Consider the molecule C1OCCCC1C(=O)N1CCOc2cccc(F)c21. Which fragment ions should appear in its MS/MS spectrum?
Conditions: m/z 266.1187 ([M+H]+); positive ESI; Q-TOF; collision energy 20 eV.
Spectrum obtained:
67.054: 13% <C5H7+>,
85.065: 97% <C5H9O+>,
113.060: 100% <C6H9O2+>,
154.067: 87% <C8H9FNO+>,
166.065: 2%,
266.119: 30% <C14H17FNO3+>
